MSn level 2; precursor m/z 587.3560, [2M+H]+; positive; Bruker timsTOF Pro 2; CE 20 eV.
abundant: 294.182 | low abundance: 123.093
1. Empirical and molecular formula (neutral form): C15H23N3O3
2. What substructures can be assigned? ester, amide, methoxy, pyrazole
3. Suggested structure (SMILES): COC(=O)C1(CNC(=O)CC(C)c2c(C)n[nH]c2C)CC1
4. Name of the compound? methyl 1-{[3-(3,5-dimethyl-1H-pyrazol-4-yl)butanamido]methyl}cyclopropane-1-carboxylate
